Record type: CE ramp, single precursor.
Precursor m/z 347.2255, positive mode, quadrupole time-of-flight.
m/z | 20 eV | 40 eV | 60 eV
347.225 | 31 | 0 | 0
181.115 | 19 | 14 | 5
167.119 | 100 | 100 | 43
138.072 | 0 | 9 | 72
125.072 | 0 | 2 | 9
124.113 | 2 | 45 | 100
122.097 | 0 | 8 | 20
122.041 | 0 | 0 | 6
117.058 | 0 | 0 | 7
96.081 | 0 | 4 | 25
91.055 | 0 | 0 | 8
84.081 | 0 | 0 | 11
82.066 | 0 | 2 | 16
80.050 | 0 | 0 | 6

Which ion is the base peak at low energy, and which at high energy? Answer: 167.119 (C9H15N2O+) and 124.113 (C8H14N+), respectively.
{"adduct": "[M+H]+", "fragments": "181.115 C10H14FN2+, 167.119 C9H15N2O+, 138.072 C8H9FN+, 124.113 C8H14N+, 96.081 C6H10N+, 84.081 C5H10N+, 82.066 C5H8N+", "formula": "C19H27FN4O", "smiles": "O=C(NC1CCN(C2CC2)CC1)N1CCN(c2ccccc2F)CC1", "name": "N-(1-cyclopropylpiperidin-4-yl)-4-(2-fluorophenyl)piperazine-1-carboxamide"}
